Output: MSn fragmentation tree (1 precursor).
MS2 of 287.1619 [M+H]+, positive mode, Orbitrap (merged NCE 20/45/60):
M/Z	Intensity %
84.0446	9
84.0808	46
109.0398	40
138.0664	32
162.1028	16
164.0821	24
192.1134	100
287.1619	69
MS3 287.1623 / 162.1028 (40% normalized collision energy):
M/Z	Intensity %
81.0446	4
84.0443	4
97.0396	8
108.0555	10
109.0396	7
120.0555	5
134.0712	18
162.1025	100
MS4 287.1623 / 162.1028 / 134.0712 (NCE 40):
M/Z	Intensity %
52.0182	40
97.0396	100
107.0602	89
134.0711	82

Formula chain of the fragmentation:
C14H19N6O+, minus C5H7N3O gives C9H12N3+, minus C2H4 gives C7H8N3+
FORMULA	C14H18N6O
SMILES	Cc1cc(=O)[nH]c(N2CCCC(Nc3cnccn3)C2)n1
